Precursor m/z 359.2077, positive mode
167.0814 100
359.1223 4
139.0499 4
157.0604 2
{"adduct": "[M+H]+", "neutral_mass": "358.2005", "candidate_formulas": "C19H26N4O3 (-0.2 ppm), C10H28FN8O3P (-0.5 ppm), C18H30O7 (+3.5 ppm), C19H29ClF2N2 (+4.7 ppm); 24 CHNOPSFCl formulas within 5 ppm", "formula": "C19H26N4O3", "fragments": "167.0814 C8H11N2O2+, 139.0499 C6H7N2O2+", "smiles": "CCOc1nn(CC)cc1C(=O)N1CCN(c2ccccc2OC)CC1", "instrument": "Orbitrap ID-X", "collision_energy": "NCE 30"}
